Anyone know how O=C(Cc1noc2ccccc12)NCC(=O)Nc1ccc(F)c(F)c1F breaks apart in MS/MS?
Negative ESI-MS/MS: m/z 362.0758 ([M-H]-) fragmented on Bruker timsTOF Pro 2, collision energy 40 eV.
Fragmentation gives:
92.0262 <4> | 93.0344 <4> | 118.0326 <31> | 119.0504 <4> | 120.0208 <8> | 121.0662 <3> | 130.0296 <3> | 144.0445 <4> | 146.0213 <42> | 154.0115 <49> | 156.0268 <100> | 183.0378 <55>
